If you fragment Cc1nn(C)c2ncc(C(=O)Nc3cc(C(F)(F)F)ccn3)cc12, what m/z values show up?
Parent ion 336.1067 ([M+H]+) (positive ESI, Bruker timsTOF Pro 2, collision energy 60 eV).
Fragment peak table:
above 30% of base peak	119.0613, 146.0720, 174.0680
5-30%	78.0343, 92.0500, 105.0456, 118.0462, 120.0581, 130.0409, 131.0485
below 5%	93.0452, 117.0454
